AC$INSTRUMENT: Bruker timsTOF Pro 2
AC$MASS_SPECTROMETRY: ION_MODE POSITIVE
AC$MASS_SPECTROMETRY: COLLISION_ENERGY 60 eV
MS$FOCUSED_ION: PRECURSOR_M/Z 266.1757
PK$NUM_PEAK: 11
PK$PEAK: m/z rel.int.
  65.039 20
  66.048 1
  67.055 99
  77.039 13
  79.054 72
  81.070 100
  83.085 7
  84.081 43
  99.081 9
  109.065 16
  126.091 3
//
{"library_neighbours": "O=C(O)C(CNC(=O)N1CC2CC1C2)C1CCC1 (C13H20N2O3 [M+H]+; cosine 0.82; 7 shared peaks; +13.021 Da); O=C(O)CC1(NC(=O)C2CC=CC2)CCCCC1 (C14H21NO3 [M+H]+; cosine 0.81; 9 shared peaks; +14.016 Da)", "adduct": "[M+H]+", "formula": "C15H23NO3", "precursor_ion": "C15H24NO3+", "fragments": "84.081 C5H10N+; 81.070 C6H9+; 79.054 C6H7+; 67.055 C5H7+; 65.039 C5H5+", "smiles": "COC(=O)CC1(NC(=O)CC2C=CCC2)CCCC1"}
